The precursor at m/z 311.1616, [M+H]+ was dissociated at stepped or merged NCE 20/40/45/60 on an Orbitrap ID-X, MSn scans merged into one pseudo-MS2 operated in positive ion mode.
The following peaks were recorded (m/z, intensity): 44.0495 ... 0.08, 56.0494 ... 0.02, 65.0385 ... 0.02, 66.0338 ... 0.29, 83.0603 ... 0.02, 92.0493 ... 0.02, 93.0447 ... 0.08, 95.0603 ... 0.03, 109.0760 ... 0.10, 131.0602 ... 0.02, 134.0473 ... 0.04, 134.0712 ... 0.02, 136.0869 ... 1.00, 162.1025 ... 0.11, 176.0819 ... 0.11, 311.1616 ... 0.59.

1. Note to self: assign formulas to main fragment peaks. 176.0819 C9H10N3O+, 162.1025 C9H12N3+, 136.0869 C7H10N3+, 93.0447 C5H5N2+, 66.0338 C4H4N+
2. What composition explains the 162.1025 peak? C9H12N3+
3. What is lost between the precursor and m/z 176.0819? C7H9N3
4. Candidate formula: C16H18N6O
5. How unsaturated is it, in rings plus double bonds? 11
6. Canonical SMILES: Cc1cncnc1N1CCN(c2cccc3[nH]c(=O)[nH]c23)CC1
